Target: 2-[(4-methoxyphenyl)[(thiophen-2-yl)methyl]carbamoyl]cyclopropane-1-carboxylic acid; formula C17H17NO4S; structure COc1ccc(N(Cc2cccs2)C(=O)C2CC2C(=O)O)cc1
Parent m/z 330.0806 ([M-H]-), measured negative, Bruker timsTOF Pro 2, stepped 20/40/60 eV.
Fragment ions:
> mass 330.082 I 999
> mass 82.997 I 816
> mass 286.092 I 409
> mass 175.064 I 251
> mass 134.025 I 222
> mass 173.049 I 139
> mass 118.030 I 136
> mass 271.068 I 131
> mass 218.064 I 119
> mass 190.088 I 90
> mass 107.038 I 73
> mass 202.032 I 60
> mass 203.042 I 51
> mass 93.036 I 31
> mass 203.035 I 31
> mass 78.036 I 27
